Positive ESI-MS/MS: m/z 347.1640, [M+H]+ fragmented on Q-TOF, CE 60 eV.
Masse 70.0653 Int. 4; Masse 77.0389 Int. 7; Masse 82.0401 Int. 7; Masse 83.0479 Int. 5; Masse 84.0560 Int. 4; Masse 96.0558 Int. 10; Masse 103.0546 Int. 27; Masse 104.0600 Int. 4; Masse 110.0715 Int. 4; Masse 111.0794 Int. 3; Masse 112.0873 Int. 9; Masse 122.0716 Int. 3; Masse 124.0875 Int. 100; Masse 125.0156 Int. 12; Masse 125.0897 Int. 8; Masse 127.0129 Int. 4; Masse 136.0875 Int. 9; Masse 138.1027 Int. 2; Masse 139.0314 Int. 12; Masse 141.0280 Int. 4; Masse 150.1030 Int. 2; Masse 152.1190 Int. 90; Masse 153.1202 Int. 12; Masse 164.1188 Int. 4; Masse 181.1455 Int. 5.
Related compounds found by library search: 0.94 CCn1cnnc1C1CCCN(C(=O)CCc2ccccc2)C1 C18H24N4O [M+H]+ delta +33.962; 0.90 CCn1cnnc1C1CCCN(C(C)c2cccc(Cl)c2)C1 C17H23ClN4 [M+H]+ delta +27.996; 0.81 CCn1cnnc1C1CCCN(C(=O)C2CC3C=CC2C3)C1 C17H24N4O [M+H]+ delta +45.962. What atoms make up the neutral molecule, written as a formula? C18H23ClN4O. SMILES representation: CCn1cnnc1C1CCCN(C(=O)CCc2cccc(Cl)c2)C1.
